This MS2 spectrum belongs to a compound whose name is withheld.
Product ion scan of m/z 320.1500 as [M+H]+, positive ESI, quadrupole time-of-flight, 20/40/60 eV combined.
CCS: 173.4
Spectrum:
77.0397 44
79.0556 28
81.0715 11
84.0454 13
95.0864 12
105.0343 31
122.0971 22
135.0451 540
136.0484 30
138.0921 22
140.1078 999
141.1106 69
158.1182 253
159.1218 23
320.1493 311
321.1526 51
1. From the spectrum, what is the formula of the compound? C17H21NO5
2. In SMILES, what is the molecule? O=C(O)CCC1CCCCN1C(=O)Cc1ccc2c(c1)OCO2
